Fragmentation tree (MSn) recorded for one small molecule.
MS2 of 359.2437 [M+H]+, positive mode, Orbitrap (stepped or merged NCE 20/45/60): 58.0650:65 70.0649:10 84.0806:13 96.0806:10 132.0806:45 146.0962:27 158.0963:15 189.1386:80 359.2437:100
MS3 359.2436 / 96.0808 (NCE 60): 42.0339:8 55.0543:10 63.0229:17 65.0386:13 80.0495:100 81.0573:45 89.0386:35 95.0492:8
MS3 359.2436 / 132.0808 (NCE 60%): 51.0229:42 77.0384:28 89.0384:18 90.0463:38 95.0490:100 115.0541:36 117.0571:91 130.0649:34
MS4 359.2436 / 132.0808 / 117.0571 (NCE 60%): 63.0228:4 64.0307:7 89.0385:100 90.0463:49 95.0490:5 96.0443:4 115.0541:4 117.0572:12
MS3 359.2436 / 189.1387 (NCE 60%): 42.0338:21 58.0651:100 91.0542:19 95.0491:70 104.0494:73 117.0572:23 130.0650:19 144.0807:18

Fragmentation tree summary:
C20H31N4O2+, minus C14H21N3O2 gives C6H10N+
C20H31N4O2+, minus C11H21N3O2 gives C9H10N+, minus CH3 gives C8H7N+
C20H31N4O2+, minus C8H14N2O2 gives C12H17N2+
{"formula": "C20H30N4O2", "smiles": "CC(=O)NC1CCCN(C(=O)CN2CCCN(c3ccccc3)CC2)C1"}
